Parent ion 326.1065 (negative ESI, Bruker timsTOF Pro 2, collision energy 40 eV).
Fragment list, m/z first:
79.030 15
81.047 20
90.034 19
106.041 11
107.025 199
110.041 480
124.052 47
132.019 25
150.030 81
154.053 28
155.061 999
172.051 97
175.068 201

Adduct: [M-H]-
Formula: C16H14FN5O2
Fragments: 175.068 C10H8FN2-, 155.061 C10H7N2-, 107.025 C5H3N2O-
Smiles: Cc1c(C(=O)Nc2c[nH]c(C(N)=O)c2)cnn1-c1ccccc1F
Name: N-(5-carbamoyl-1H-pyrrol-3-yl)-1-(2-fluorophenyl)-5-methyl-1H-pyrazole-4-carboxamide
